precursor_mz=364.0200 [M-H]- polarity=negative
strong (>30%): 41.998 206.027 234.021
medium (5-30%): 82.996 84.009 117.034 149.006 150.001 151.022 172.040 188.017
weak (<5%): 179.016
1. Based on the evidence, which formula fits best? C17H13ClFNO3S
2. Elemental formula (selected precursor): C17H12ClFNO3S-
3. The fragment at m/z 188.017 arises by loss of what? C7H6ClFO2
4. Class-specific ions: 41.998 = cyanate
5. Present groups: amide; alcohol; benzene ring; furan; thiophene; aryl fluoride; aryl chloride
6. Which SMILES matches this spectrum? O=C(NCC(O)c1ccc(-c2ccsc2)o1)c1c(F)cccc1Cl
7. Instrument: Orbitrap ID-X, MSn scans merged into one pseudo-MS2
8. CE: stepped or merged NCE 15/20/40/60
